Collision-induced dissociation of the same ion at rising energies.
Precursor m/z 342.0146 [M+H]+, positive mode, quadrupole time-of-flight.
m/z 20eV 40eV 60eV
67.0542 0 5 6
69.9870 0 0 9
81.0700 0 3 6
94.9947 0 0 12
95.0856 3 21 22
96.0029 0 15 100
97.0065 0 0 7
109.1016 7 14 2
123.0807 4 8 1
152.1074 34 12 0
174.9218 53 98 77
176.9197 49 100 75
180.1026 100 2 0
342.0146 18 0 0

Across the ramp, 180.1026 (C10H14NO2+) is the base peak at the low end and 96.0029 (C5H4S+) at the high end.
Fragments	180.1026 C10H14NO2+; 174.9218 C5H4BrS+; 152.1074 C9H14NO+; 109.1016 C8H13+; 96.0029 C5H4S+; 95.0856 C7H11+; 94.9947 C5H3S+
Formula	C14H16BrNO2S
Smiles	O=C1CC2(CCCCC2)C(=O)N1Cc1csc(Br)c1
